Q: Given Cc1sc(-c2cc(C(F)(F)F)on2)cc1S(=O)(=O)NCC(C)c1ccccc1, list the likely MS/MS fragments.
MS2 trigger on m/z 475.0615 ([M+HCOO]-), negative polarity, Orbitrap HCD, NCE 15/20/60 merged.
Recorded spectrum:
strong (>30%): 136.0008 429.0559
medium (5-30%): 65.9979
